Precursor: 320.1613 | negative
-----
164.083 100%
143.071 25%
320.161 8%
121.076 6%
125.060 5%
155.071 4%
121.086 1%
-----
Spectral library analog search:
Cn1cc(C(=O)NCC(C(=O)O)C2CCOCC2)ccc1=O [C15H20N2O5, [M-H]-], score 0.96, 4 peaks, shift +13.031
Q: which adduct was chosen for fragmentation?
[M-H]-
Theoretical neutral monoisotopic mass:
321.1689
Formula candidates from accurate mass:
C16H23N3O4 (-0.9 ppm), C16H29ClFNS (-2.3 ppm), C16H26ClF2NO (+4.6 ppm), C14H20FN7O (-8.6 ppm); 26 CHNOPSFCl formulas within 10 ppm
What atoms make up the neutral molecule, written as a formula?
C16H23N3O4
Structure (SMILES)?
C(CNC(=O)c1cc(C2CC2)n(C)n1)(C(=O)O)C1CCOCC1
MS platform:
Bruker timsTOF Pro 2
Collision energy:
40 eV
Collision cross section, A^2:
185.6
